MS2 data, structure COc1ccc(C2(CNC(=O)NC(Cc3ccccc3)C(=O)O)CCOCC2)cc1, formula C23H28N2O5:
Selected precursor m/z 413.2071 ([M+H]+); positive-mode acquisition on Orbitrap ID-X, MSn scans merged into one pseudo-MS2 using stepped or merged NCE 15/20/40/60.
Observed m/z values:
+ (below 5%)	105.045	107.049 [C7H7O+]	121.064 [C8H9O+]	131.049 [C9H7O+]	144.057 [C10H8O+]	159.080 [C11H11O+]	248.128 [C14H18NO3+]
++ (5-30%)	51.023 [C4H3+]	77.038 [C6H5+]	79.054 [C6H7+]	91.054 [C7H7+]	93.070 [C7H9+]	95.049 [C6H7O+]
+++ (above 30% of base peak)	103.054 [C8H7+]	120.081 [C8H10N+]	166.086 [C9H12NO2+]
